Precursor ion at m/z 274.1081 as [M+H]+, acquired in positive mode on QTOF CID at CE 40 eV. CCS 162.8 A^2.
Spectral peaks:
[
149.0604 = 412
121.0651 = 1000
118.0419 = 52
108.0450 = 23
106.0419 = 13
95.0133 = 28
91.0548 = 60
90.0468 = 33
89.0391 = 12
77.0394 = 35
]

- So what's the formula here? C15H15NO4
- Identified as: methyl 4-{[1-(furan-2-yl)-N-methylformamido]methyl}benzoate
- 2D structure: COC(=O)c1ccc(CN(C)C(=O)c2ccco2)cc1
